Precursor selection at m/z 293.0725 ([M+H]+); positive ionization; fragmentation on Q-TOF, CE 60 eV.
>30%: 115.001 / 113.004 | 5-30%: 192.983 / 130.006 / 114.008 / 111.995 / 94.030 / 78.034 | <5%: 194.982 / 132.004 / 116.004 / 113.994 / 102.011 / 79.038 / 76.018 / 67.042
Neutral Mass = 292.0648
Precursor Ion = C11H18ClN2O3S+
Fragments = 192.983 C5H6ClN2O2S+; 111.995 C5H3ClN+; 78.034 C5H4N+
Formula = C11H17ClN2O3S
Rdbe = 4
Groups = alcohol; sulfonamide; pyridine; aryl chloride
Smiles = CCC(C)C(CO)NS(=O)(=O)c1cncc(Cl)c1
